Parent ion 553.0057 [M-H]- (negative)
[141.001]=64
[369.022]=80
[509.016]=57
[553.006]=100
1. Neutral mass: 554.0138
2. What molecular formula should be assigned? C21H13ClF6N2O5S
3. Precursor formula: C21H12ClF6N2O5S-
4. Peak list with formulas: 509.016 C20H12ClF6N2O3S-, 141.001 C6H5O2S-
5. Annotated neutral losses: CO2 (carbon dioxide) to 509.016
6. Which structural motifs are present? carboxylic acid; sulfonamide; benzene ring; pyridine; trifluoromethyl; aryl chloride
7. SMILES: O=C(O)c1ccc(S(=O)(=O)N(Cc2ccc(OC(F)(F)F)cc2)c2ncc(C(F)(F)F)cc2Cl)cc1
8. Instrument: Orbitrap ID-X
9. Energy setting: NCE 20%
